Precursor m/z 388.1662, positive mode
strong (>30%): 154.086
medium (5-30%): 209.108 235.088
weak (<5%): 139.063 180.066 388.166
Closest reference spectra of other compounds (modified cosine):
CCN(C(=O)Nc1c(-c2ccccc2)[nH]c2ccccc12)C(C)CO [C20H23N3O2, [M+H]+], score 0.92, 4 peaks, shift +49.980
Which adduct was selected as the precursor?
[M+H]+
Anyone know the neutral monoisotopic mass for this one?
387.1594
Formula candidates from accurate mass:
C20H22FN3O4 (-1.3 ppm), C14H30ClN3O5S (-1.4 ppm), C13H22FN9O2S (-3.1 ppm), C10H23ClF5N7O (+4.3 ppm); 51 CHNOPSFCl formulas within 5 ppm
Composition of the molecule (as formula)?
C20H22FN3O4
Ion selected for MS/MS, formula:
C20H23FN3O4+
Structural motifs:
lactam, methoxy, urea, benzene ring, aryl fluoride
Q: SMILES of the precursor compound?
COc1cccc(NC(=O)NCC2CC(=O)N(c3ccc(F)cc3)C2)c1OC
Instrument:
Orbitrap ID-X
Which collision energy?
NCE 20
